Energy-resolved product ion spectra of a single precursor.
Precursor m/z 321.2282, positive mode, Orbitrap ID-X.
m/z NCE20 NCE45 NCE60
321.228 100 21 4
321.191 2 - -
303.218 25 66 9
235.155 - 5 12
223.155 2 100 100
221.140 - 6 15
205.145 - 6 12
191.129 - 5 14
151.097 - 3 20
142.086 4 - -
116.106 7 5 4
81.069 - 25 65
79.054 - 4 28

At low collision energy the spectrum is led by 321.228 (C17H29N4O2+); at high energy, 223.155 (C11H19N4O+) takes over.
Which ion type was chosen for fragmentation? [M+H]+. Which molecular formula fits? C17H28N4O2. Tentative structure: CN(CC1(O)CCCC1)c1cc(N2CCCC(CO)C2)ncn1.
